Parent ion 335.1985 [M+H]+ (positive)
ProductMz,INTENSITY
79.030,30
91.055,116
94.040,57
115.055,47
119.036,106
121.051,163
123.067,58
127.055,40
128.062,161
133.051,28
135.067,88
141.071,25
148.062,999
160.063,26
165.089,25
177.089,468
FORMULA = C19H22N6
FRAGMENTS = 177.089 C7H9N6+; 148.062 C6H6N5+; 135.067 C6H7N4+; 128.062 C10H8+; 127.055 C10H7+; 119.036 C5H3N4+; 115.055 C9H7+; 91.055 C7H7+
NAME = 1-methyl-6-{8-phenyl-6-azaspiro[3.4]octan-6-yl}-1H-pyrazolo[3,4-d]pyrimidin-4-amine
SMILES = Cn1ncc2c(N)nc(N3CC(c4ccccc4)C4(CCC4)C3)nc21
INSTRUMENT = Bruker timsTOF Pro 2
COLLISION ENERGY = 60 eV
CCS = 187.8
